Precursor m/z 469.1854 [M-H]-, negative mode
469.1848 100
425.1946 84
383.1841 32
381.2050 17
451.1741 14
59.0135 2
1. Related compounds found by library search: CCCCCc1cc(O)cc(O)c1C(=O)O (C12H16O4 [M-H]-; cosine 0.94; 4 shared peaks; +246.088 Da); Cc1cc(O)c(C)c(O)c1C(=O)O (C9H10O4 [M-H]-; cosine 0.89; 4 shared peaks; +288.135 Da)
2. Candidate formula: C26H30O8
3. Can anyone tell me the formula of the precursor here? C26H29O8-
4. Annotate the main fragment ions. 451.1741 C26H27O7-, 425.1946 C25H29O6-, 383.1841 C23H27O5-, 381.2050 C24H29O4-
5. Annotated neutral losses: H2O (water) to 451.1741, CO2 (carbon dioxide) to 425.1946
6. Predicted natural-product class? Polyketides; Aromatic polyketides
7. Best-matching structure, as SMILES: CCCCCC(=O)Cc1cc(O)cc2c1C(=O)Oc1cc(O)c(C(=O)O)c(CCCCC)c1O2
8. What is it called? Physodic acid
9. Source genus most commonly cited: Hypogymnia
10. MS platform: Orbitrap ID-X
11. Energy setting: NCE 20%
